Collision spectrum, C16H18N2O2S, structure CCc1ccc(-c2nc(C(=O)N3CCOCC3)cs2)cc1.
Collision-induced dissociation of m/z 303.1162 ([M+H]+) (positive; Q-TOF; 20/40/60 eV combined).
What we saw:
strong (>30%): 188.0536 [C11H10NS+] 216.0483 [C12H10NOS+] 303.1167 [C16H19N2O2S+]
medium (5-30%): 116.0504 144.0816 160.0223 [C9H6NS+] 218.0459
weak (<5%): 161.0376
Ion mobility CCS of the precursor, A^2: 173.4
